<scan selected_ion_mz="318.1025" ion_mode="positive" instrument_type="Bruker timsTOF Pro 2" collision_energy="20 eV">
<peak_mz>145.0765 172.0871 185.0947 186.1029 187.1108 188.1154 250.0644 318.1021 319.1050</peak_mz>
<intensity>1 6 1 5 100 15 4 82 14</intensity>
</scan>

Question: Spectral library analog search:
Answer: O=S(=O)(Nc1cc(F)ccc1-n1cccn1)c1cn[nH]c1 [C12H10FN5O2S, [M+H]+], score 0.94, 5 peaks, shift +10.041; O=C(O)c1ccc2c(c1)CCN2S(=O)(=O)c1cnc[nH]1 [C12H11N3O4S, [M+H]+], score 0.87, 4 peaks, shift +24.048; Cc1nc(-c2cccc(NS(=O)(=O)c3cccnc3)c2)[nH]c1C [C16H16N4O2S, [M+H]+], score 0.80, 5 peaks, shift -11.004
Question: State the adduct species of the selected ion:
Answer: [M+H]+
Question: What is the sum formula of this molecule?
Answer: C14H15N5O2S
Question: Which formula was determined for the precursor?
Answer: C14H16N5O2S+
Question: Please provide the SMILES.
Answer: c1(S(=O)(=O)Nc2ccccc2-n2nc(C)cc2C)cn[nH]c1
